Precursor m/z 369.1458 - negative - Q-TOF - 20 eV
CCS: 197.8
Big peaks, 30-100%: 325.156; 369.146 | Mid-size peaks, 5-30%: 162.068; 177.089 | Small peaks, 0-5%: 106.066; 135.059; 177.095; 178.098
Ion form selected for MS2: [M-H]-. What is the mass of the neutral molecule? 370.1529. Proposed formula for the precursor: C20H21N2O5-. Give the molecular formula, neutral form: C20H22N2O5. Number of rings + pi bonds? 11. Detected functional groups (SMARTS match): carboxylic acid, amide, methoxy, benzene ring, pyridine. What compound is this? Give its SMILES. COc1cc2c(cc1OC)C(CC(=O)O)N(C(=O)c1cccc(C)n1)CC2. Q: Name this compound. 2-[6,7-dimethoxy-2-(6-methylpyridine-2-carbonyl)-1,2,3,4-tetrahydroisoquinolin-1-yl]acetic acid.
